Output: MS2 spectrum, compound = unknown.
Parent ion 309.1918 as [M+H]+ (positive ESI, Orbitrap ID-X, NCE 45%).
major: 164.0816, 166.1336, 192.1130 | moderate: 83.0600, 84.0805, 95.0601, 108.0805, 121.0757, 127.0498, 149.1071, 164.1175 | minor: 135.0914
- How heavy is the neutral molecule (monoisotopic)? 308.1848
- Calculated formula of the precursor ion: C15H25N4O3+
- Give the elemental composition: C15H24N4O3
- Best-matching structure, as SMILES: Cn1cncc1C1CCN(C(=O)NCC2COCCO2)CC1
